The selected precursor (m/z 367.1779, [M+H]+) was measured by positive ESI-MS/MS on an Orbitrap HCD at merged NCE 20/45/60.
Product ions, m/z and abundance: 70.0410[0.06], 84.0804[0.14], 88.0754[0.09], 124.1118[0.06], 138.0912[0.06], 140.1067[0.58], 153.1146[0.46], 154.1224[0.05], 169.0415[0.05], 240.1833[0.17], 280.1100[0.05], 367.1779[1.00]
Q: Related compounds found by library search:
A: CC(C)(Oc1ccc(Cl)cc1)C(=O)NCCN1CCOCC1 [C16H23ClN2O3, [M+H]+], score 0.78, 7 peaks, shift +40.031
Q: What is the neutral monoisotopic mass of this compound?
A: 366.1710
Q: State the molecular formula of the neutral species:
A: C19H27ClN2O3
Q: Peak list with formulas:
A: 240.1833 C13H24N2O2+, 153.1146 C9H15NO+, 140.1067 C8H14NO+, 88.0754 C4H10NO+, 84.0804 C5H10N+
Q: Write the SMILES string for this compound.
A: CC(C)(Oc1ccc(Cl)cc1)C(=O)NCC1(N2CCOCC2)CCC1
